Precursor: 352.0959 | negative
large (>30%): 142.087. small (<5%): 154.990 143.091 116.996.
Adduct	[M-H]-
Formula	C17H20ClNO5
Fragments	154.990 C7H4ClO2-, 142.087 C7H12NO2-
Rdbe	8
Smiles	OC(=O)C1CCC(C)N(C(=O)Cc2cc(Cl)c3c(c2)OCCO3)C1
Instrument	Bruker timsTOF Pro 2
Collision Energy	60 eV
Ccs	188.5
